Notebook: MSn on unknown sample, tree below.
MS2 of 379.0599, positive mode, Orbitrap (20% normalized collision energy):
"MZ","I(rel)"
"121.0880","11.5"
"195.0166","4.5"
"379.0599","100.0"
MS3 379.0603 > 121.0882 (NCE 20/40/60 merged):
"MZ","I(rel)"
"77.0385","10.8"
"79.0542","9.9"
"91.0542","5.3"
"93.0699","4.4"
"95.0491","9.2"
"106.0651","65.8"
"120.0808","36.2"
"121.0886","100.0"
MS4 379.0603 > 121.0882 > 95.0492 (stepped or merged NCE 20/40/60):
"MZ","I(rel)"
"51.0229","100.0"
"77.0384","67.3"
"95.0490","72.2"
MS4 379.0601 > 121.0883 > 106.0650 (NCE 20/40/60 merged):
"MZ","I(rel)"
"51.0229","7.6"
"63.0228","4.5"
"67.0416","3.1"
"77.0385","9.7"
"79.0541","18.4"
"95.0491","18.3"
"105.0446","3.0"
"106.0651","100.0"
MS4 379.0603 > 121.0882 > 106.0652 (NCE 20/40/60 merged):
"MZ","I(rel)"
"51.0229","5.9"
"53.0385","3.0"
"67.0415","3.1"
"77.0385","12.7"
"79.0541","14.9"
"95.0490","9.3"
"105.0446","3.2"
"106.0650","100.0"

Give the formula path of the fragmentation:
C17H19N2O2S3+ -(C9H8NO2S3)-> C8H11N+ -(CH3)-> C7H8N+
C17H19N2O2S3+ -(C9H8NO2S3)-> C8H11N+ -(CH3)-> C7H8N+
- Which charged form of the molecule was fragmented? [M+H]+
- what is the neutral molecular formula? C17H18N2O2S3
- Predicted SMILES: Cc1cc(C)cc(NS(=O)(=O)c2cc(-c3nc(C)cs3)sc2C)c1
